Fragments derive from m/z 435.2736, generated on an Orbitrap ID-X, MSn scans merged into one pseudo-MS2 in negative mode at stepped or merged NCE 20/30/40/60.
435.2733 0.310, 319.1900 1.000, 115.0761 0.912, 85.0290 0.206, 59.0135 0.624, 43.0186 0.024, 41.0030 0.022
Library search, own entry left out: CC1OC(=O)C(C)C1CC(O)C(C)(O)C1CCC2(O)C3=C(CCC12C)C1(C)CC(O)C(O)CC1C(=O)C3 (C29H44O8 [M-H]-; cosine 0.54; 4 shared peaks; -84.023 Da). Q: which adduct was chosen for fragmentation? [M-H]-. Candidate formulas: C23H42F2O3S (-3.2 ppm), C21H44N2O3S2 (+3.5 ppm), C25H40O6 (-3.7 ppm), C26H38F2O3 (+4.5 ppm), C23H43Cl2FN2 (+4.9 ppm); 23 CHNOPSFCl formulas within 5 ppm. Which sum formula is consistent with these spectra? C25H40O6. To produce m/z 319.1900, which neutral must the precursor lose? C6H12O2. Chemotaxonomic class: Hydroxy acids and derivatives / Medium-chain hydroxy acids and derivatives. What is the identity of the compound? Simvastatin acid. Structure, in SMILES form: CCC(C)(C)C(=O)OC1CC(C)C=C2C=CC(C)C(CCC(O)CC(O)CC(=O)O)C21.
